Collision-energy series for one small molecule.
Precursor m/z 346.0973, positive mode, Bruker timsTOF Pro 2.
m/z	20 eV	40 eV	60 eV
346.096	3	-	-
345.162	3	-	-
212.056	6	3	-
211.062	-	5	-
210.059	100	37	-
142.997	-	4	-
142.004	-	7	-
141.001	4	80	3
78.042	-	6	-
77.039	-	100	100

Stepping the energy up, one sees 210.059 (C10H12NO2S+) lose its lead to 77.039 (C6H5+).
Adduct	[M+H]+
Fragments	210.059 C10H12NO2S+; 141.001 C6H5O2S+; 77.039 C6H5+
Formula	C15H15N5O3S
Smiles	O=S(=O)(c1ccccc1)N1CCCC1c1nc(-c2cc[nH]n2)no1
